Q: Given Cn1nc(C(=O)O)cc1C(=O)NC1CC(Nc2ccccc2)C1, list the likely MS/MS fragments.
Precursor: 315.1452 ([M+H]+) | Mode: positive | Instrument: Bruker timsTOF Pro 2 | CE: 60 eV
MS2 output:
77.0384,0.18(C6H5+) 79.0288,0.03(C4H3N2+) 81.0444,0.27(C4H5N2+) 82.0290,0.04(C4H4NO+) 104.0497,0.07(C7H6N+) 107.0242,0.03(C5H3N2O+) 109.0398,0.42(C5H5N2O+) 118.0654,0.03(C8H8N+) 121.0036,0.03(C5HN2O2+) 130.0650,0.06(C9H8N+) 153.0299,1.00(C6H5N2O3+)
